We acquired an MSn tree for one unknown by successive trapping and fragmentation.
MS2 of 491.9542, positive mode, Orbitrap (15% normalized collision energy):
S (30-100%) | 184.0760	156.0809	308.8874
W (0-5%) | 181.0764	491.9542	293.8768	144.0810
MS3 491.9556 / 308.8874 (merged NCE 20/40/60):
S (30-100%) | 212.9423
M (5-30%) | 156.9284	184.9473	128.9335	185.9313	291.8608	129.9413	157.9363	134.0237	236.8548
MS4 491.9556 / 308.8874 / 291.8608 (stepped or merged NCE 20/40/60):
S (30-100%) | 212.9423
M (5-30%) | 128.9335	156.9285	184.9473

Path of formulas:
C19H16Br2N3O3+, minus C12H9NO gives C7H7Br2N2O2+, minus H3N gives C7H4Br2NO2+
adduct	[M+H]+
formula	C19H15Br2N3O3
class	Benzenoids / Naphthalenes
smiles	O=C(CNc1ccc2ccccc2c1)NN=Cc1cc(Br)c(O)c(Br)c1O
